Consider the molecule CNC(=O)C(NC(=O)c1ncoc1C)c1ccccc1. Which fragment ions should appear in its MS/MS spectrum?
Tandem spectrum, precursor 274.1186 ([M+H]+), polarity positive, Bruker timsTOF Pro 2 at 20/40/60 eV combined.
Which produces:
m/z=68.0129, I=0.06 "C3H2NO+"; m/z=110.0238, I=1.00 "C5H4NO2+"; m/z=120.0808, I=0.05 "C8H10N+"; m/z=215.0817, I=0.91 "C12H11N2O2+"
